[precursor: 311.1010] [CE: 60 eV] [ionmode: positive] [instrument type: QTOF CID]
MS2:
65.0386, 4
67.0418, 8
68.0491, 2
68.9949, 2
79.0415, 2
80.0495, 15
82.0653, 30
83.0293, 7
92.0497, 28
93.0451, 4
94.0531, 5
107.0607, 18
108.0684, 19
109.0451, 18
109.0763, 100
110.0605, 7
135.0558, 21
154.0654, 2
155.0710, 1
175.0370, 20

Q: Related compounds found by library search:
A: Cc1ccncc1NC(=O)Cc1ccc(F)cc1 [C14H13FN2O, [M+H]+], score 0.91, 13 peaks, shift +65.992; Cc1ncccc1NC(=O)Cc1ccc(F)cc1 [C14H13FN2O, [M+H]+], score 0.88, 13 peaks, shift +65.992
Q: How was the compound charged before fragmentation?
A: [M+H]+
Q: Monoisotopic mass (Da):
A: 310.0929
Q: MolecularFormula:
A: C15H13F3N2O2
Q: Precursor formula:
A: C15H14F3N2O2+
Q: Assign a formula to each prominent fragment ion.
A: 135.0558 C7H7N2O+, 109.0763 C6H9N2+, 92.0497 C6H6N+
Q: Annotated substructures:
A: amide; benzene ring; pyridine; trifluoromethyl
Q: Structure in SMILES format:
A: c1(NC(=O)Cc2cccc(OC(F)(F)F)c2)cnccc1C
